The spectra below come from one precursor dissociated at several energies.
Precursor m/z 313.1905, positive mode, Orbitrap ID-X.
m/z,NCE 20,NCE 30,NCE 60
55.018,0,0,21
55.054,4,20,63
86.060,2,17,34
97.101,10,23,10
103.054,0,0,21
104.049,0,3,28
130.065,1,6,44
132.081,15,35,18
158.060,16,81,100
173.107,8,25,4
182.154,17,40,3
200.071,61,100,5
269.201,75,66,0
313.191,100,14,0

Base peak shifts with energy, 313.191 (C19H25N2O2+) first, then 158.060 (C10H8NO+) at the top of the ramp.
1. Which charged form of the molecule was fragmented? [M+H]+
2. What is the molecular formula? C19H24N2O2
3. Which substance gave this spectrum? N-(CYCLOHEXYLMETHYL)-3-(3-PHENYL-1,2-OXAZOL-4-YL)PROPANAMIDE
4. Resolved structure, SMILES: O=C(CCc1conc1-c1ccccc1)NCC1CCCCC1
